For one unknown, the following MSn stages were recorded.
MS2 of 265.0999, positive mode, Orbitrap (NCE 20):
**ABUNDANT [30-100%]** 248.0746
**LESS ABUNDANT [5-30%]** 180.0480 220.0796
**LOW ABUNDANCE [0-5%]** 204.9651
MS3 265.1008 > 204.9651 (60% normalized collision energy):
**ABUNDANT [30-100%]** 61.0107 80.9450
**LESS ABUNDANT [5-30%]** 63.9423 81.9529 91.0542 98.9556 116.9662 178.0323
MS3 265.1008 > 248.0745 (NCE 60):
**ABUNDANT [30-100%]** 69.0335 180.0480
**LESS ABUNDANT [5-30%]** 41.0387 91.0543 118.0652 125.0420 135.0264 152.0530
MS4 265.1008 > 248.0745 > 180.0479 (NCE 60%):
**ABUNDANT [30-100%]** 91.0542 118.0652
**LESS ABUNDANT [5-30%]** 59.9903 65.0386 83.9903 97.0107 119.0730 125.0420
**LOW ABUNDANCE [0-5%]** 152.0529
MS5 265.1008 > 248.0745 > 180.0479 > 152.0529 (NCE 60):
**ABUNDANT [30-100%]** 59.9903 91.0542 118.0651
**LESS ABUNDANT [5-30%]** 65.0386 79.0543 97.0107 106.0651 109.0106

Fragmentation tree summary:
C13H17N2O2S+ -(H3N)-> C13H14NO2S+ -(C4H4O)-> C9H10NOS+ -(CO)-> C8H10NS+
{"adduct": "[M+H]+", "formula": "C13H16N2O2S", "smiles": "NC(=O)c1c(NC(=O)C2CC2)sc2c1CCCC2"}
